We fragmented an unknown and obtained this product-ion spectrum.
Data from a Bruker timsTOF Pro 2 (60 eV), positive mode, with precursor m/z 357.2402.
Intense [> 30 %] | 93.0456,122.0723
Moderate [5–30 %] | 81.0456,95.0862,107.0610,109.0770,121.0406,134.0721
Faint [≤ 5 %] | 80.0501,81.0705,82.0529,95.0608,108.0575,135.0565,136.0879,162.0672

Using [M+H]+, the arithmetic 357.2402 - 1.0073 gives 356.2329 Da for M.
Even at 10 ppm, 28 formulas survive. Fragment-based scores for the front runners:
C19H28N6O +1.3 ppm, 100%
C16H29FN6O2 -1.9 ppm, 100%
C17H33N4O2P -3.3 ppm, 100%
Result: C19H28N6O (+1.3 ppm, RDBE 9). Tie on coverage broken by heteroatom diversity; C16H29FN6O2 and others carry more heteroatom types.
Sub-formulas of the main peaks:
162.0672 C8H8N3O+, loss of C11H21N3
95.0862 C7H11+, loss of C12H18N6O
82.0529 C4H6N2+, loss of C15H23N4O
81.0456 C4H5N2+, loss of C15H24N4O
80.0501 C5H6N+, loss of C14H23N5O
Likely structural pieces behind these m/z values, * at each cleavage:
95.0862 *CC1(*)CCCCC1
82.0529 *c1ccn(C)n1
81.0456 *c1ccn(C)n1
Assigned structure Cc1c(C(=O)N2CC3(CCCCC3)C2C(C)C)nnn1-c1ccn(C)n1; molecular formula C19H28N6O.
